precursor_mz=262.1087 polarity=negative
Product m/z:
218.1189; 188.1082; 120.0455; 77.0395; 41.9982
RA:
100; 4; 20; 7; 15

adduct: [M-H]-
neutral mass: 263.1158
formula: C14H17NO4
groups: carboxylic acid; amide; benzene ring
smiles: CC1(C)OCCC1NC(=O)c1ccc(C(=O)O)cc1
instrument: Orbitrap ID-X
collision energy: NCE 60%
